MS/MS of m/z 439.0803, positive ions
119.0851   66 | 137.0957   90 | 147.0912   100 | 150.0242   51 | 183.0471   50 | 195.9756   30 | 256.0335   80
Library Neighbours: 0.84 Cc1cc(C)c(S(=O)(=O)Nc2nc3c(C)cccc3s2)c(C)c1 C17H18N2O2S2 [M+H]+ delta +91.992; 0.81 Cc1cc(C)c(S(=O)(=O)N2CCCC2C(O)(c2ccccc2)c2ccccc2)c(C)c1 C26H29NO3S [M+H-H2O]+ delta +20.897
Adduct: [M+H]+
Formula: C19H22N2O4S3
Smiles: CCCS(=O)(=O)c1nc2ccc(NS(=O)(=O)c3cc(C)c(C)cc3C)cc2s1
Name: 2,4,5-TRIMETHYL-N-[2-(PROPANE-1-SULFONYL)-1,3-BENZOTHIAZOL-6-YL]BENZENE-1-SULFONAMIDE
Instrument: Orbitrap ID-X
Collision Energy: NCE 45%
